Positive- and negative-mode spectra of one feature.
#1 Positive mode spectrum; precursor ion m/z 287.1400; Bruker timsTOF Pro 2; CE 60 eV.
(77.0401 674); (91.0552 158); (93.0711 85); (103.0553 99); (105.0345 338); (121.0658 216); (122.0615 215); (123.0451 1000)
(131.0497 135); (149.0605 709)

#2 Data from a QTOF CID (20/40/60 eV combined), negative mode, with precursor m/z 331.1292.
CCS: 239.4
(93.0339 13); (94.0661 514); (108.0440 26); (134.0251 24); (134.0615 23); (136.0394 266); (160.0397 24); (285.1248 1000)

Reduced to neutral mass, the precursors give 286.1327 from 287.1400 as [M+H]+, 286.1310 from 331.1292 as [M+HCOO]-.
1. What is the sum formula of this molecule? C16H18N2O3
2. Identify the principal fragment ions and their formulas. from the [M+H]+ precursor, 149.0605 C9H9O2+; 123.0451 C7H7O2+; 121.0658 C8H9O+; 105.0345 C7H5O+; 77.0401 C6H5+
3. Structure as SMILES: Cc1cc(C)c(C(=O)NCc2ccc3c(c2)OCCO3)[nH]1
4. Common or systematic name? N-[(2,3-dihydro-1,4-benzodioxin-6-yl)methyl]-3,5-dimethyl-1H-pyrrole-2-carboxamide
